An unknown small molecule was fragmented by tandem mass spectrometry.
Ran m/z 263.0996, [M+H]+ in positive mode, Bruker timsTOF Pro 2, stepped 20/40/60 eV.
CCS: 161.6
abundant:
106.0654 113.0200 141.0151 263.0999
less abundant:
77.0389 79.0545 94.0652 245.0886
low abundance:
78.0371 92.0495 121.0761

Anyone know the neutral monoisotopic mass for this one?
262.0918
From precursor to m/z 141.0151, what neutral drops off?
C7H10N2
Which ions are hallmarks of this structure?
77.0389 = phenyl
Formula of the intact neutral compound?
C14H12F2N2O
Which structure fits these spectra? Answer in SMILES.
Cc1ccc(CNC(=O)c2ccc(F)c(F)c2)cn1
